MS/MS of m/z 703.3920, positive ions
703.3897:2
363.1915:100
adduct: [2M+Na]+
formula: C18H24N6O
fragments: 363.1915 C18H24N6NaO+
instrument: Bruker timsTOF Pro 2
collision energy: 20 eV
ccs: 268.2
